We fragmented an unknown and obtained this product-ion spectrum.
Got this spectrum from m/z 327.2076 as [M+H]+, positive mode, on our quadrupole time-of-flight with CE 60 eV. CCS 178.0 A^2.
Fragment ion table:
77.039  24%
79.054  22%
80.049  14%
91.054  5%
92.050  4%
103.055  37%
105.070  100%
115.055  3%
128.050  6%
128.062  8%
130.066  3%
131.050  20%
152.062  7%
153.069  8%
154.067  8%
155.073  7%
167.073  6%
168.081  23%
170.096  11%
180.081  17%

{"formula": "C20H26N2O2", "smiles": "CCOC1CCN(C(=O)c2cccn2CCc2ccccc2)CC1"}
